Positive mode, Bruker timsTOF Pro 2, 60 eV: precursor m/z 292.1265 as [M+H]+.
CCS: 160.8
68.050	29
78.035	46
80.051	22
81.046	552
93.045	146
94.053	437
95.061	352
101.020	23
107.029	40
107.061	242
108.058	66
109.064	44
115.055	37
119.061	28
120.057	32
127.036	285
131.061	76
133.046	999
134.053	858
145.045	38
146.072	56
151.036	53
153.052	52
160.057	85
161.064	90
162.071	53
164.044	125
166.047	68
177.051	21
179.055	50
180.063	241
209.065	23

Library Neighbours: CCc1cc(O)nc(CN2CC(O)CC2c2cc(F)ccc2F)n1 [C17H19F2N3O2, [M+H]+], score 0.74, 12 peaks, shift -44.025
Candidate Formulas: C10H13N9O2 (0.0 ppm), C15H15F2N3O (+3.1 ppm), C10H18FN5O2S (+9.3 ppm); 24 CHNOPSFCl formulas within 10 ppm
Formula: C15H15F2N3O
Smiles: OC1CC(c2cc(F)ccc2F)N(Cc2ncccn2)C1
